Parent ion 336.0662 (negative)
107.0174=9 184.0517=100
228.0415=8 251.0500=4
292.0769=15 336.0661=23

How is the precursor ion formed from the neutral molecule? [M-H]-
Possible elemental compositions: C14H15N3O5S (+0.7 ppm), C14H12F5NO3 (-0.8 ppm), C10H14F2N5O4P (-5.0 ppm), C13H18F2NO3PS (+6.4 ppm), C7H15F4N7S2 (-9.4 ppm); 93 CHNOPSFCl formulas within 10 ppm
Give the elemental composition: C14H15N3O5S
DBE: 9
Functional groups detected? carboxylic acid, amide, sulfone, benzene ring, pyrazole
Can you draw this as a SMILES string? CC(C(=O)Nc1cccc(-n2ccc(C(=O)O)n2)c1)S(C)(=O)=O
Identify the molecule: 1-[3-(2-methanesulfonylpropanamido)phenyl]-1H-pyrazole-3-carboxylic acid
Instrument: Bruker timsTOF Pro 2
CE: 20 eV
Collision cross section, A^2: 180.2
